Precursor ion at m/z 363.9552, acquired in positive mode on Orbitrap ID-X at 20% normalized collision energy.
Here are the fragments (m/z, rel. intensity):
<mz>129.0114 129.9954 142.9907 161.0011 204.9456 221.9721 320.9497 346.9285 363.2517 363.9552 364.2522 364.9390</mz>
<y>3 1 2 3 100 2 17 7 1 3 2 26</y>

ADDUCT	[M+H]+
FORMULA	C11H8BrF2N3O2S
SMILES	NC(=O)c1c(OCc2c(F)cc(Br)cc2F)nsc1N
